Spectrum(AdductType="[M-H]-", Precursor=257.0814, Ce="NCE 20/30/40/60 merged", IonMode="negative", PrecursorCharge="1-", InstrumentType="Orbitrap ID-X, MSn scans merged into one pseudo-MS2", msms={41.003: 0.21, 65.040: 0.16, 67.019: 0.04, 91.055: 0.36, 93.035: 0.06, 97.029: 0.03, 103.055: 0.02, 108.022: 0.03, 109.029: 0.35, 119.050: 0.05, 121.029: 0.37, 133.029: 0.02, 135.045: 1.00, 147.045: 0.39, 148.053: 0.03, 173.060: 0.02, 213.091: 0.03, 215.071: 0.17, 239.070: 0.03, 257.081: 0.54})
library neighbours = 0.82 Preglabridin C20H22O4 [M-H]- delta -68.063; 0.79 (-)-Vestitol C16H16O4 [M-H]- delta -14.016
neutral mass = 258.0892
formula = C15H14O4
fragments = 147.045 C9H7O2-, 135.045 C8H7O2-, 121.029 C7H5O2-
class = Phenylpropanoids and polyketides > Isoflavonoids > Isoflavans
np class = Shikimates and Phenylpropanoids / Isoflavonoids
smiles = Oc1ccc(C2COc3cc(O)ccc3C2)c(O)c1
name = Demethylvestitol, (R)-
main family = Fabaceae
